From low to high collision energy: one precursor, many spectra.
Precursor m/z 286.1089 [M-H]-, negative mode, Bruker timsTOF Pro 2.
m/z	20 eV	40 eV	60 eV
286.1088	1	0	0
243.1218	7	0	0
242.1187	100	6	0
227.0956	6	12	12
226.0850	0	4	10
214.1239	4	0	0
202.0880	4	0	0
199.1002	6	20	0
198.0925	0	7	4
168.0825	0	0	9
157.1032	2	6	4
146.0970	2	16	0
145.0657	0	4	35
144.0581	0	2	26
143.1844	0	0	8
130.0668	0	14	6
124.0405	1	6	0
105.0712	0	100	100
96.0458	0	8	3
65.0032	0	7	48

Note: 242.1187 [C15H16NO2-] is the top peak at low CE, replaced by 105.0712 [C8H9-] once the energy is high.
1. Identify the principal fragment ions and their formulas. 242.1187 C15H16NO2-; 227.0956 C14H13NO2-; 199.1002 C13H13NO-; 146.0970 C10H12N-; 145.0657 C10H9O-; 144.0581 C10H8O-; 130.0668 C9H8N-; 105.0712 C8H9-
2. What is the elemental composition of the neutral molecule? C16H17NO4
3. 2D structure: Cc1ccc(C)c(CN(C)C(=O)c2cc(C(=O)O)co2)c1
